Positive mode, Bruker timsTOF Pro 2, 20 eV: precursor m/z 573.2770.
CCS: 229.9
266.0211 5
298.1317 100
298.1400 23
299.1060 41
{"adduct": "[2M+Na]+", "neutral_mass": "275.1445", "formula": "C12H19F2N3O2"}
